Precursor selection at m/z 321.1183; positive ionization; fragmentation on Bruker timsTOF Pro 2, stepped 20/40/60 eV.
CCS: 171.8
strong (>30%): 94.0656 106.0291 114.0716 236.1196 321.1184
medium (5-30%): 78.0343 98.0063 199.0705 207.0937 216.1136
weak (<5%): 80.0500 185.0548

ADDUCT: [M+H]+
NEUTRAL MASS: 320.1107
FORMULA: C15H17FN4OS
GROUPS: amide, tertiary amine, pyridine, pyrrolidine, thiazole
SMILES: O=C(NCC1CC(F)CN1Cc1nccs1)c1ccncc1
